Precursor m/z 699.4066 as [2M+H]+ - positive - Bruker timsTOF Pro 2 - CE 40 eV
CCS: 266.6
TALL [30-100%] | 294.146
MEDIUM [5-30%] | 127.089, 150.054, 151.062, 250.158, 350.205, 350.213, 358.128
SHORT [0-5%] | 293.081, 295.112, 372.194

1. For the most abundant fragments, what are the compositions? 294.146 C14H20N3O4+; 150.054 C8H8NO2+
2. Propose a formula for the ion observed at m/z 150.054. C8H8NO2+
3. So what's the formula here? C18H27N3O4
4. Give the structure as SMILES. CCOc1ccc(C(=O)N2CC(C)C(NC(=O)OC(C)(C)C)C2)cn1
